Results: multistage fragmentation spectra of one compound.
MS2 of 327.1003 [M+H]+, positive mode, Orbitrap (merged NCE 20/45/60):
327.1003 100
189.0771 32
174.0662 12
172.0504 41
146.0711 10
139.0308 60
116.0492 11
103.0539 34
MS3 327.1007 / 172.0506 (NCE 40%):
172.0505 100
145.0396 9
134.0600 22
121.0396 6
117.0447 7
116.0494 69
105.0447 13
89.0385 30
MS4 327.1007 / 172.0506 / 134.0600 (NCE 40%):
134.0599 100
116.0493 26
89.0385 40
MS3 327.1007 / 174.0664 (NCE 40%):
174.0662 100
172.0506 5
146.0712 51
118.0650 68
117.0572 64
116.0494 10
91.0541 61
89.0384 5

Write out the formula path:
C17H16ClN4O+, minus C8H10ClN gives C9H6N3O+
C17H16ClN4O+, minus C8H8ClN gives C9H8N3O+
What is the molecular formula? C17H15ClN4O. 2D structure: C(=O)(NC(C)c1ccc(Cl)cc1)c1cn[nH]c1-c1cccnc1.
